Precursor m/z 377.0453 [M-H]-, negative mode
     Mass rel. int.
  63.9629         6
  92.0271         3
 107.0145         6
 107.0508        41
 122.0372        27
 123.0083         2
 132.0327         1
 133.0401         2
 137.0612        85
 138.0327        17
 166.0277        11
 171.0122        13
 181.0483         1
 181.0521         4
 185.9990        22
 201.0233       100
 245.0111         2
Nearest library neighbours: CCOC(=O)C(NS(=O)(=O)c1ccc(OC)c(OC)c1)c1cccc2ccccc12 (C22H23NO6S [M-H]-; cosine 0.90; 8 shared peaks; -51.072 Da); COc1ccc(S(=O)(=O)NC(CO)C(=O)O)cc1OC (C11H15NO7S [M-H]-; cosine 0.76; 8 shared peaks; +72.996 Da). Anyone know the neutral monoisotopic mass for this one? 378.0522. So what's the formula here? C16H14N2O7S. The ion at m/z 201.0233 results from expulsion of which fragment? C8H4N2O3. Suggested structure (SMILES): COc1cc(S(=O)(=O)Nc2cc(C#N)ccc2O)cc(C(=O)O)c1OC. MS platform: Bruker timsTOF Pro 2. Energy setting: 40 eV. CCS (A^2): 170.7.
